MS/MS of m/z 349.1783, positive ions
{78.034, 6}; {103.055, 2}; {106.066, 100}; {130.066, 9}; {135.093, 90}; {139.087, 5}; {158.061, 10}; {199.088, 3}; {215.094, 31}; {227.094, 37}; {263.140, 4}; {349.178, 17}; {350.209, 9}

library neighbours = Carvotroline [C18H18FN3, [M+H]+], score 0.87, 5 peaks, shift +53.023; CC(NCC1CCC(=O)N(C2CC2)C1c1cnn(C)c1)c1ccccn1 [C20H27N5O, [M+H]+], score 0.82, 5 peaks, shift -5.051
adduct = [M+H]+
formula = C19H20N6O
smiles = Cc1ccc2c(c1)c(=O)n(C)c1nnc(CNC(C)c3ccccn3)n21
name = 4,7-dimethyl-1-({[1-(pyridin-2-yl)ethyl]amino}methyl)-4H,5H-[1,2,4]triazolo[4,3-a]quinazolin-5-one
instrument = Bruker timsTOF Pro 2
collision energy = stepped 20/40/60 eV
ccs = 183.5
